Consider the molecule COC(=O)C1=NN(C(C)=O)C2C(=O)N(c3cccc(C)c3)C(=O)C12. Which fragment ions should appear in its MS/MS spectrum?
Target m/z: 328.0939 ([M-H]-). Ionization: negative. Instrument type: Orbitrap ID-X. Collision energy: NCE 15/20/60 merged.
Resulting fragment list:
m_z 198.0544 ab 307
m_z 230.0808 ab 497
m_z 286.0820 ab 999
